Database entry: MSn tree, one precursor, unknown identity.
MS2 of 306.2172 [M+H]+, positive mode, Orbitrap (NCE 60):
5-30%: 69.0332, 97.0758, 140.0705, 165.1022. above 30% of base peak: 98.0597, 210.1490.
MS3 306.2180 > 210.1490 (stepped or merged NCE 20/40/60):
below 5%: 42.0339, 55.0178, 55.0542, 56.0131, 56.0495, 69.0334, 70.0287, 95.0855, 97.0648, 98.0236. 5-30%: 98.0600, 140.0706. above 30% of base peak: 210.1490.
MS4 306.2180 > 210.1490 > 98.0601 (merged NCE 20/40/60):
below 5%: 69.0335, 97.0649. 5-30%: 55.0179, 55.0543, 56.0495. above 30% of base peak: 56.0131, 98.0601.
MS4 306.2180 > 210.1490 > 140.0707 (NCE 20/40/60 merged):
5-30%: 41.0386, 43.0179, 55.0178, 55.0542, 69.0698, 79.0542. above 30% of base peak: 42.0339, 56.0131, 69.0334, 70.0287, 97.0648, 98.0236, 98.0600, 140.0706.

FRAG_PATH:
C17H28N3O2+ -(C5H8N2)-> C12H20NO2+ -(C7H12O)-> C5H8NO+
C17H28N3O2+ -(C5H8N2)-> C12H20NO2+ -(C5H10)-> C7H10NO2+
Formula	C17H27N3O2
Smiles	Cc1cc(C)n(CCCC(=O)N2CCC3(CCCO3)CC2)n1
